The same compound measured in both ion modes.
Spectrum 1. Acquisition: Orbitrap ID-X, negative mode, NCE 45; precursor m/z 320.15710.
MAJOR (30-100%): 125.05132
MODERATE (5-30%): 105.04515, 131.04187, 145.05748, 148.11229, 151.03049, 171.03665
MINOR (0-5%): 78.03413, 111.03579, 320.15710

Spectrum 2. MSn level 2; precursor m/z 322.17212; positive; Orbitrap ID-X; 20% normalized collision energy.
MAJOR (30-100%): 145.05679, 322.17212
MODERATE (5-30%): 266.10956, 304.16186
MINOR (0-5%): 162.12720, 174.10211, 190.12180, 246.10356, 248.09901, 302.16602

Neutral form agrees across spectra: 321.1644 from 320.15710 as [M-H]-; 321.1648 from 322.17212 as [M+H]+.
- Which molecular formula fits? C17H21F2N3O
- Formula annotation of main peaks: from the [M-H]- precursor, 148.11229 C10H14N-; 145.05748 C6H7F2N2-; 131.04187 C5H5F2N2-; 125.05132 C6H6FN2-; 105.04515 C6H5N2-
- Name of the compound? N-(4-sec-butylphenyl)-2-[3-(difluoromethyl)-5-methyl-1H-pyrazol-1-yl]acetamide
- Report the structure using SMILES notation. CCC(C)c1ccc(NC(=O)Cn2nc(C(F)F)cc2C)cc1
